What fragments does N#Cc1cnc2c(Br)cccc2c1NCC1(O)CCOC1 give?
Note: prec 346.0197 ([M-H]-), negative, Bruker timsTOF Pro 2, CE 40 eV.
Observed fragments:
78.919 14 Br-
166.041 4 C10H4N3-
230.957 100 C10H4BrN2-
244.959 4
245.968 82 C10H5BrN3-
259.983 21 C11H7BrN3-
346.020 6 C15H13BrN3O2-
Ion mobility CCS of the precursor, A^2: 170.1
